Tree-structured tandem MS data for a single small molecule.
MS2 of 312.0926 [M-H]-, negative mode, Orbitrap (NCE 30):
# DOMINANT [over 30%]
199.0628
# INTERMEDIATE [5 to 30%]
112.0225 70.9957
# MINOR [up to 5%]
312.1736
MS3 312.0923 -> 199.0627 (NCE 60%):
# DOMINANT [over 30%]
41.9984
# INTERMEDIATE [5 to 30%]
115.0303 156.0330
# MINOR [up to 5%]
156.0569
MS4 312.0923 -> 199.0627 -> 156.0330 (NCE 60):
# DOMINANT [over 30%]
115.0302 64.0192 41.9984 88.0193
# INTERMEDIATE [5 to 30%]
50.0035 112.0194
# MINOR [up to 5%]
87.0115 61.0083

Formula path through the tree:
C15H14N5OS- -(C5H7NS)-> C10H7N4O- -(CH3N2)-> C9H4N2O-
Question: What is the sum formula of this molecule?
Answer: C15H15N5OS
Question: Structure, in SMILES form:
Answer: Cc1nc(-c2cccc(NC(=O)c3sc(C)nc3C)c2)n[nH]1
